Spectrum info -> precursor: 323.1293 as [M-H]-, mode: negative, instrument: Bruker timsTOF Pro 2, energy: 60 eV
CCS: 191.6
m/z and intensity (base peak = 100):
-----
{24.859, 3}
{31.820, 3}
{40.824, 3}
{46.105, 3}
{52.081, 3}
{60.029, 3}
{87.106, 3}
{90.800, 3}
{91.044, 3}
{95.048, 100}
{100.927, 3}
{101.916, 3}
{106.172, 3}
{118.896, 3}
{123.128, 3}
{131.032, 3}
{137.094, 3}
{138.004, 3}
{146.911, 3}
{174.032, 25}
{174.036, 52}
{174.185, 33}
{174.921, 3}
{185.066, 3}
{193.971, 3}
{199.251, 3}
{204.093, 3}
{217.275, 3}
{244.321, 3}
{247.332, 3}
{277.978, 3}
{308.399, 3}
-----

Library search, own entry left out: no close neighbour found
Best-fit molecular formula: C13H20N6O2S
Output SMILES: C1(c2n[nH]c(C)n2)CCCCN1S(=O)(=O)c1cn(C)c(C)n1
